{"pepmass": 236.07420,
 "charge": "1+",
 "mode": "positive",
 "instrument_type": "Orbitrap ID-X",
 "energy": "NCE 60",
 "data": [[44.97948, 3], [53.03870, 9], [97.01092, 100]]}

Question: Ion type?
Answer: [M+H]+
Question: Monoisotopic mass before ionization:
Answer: 235.0667
Question: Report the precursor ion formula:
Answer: C12H14NO2S+
Question: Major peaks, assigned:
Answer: 97.01092 C5H5S+
Question: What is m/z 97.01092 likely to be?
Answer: C5H5S+
Question: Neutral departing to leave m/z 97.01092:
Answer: C7H9NO2
Question: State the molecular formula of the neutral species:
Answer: C12H13NO2S
Question: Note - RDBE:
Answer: 7
Question: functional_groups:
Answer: carboxylic acid, thiophene
Question: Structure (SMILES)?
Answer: Cc1cc(C(=O)O)c(C)n1Cc1cccs1
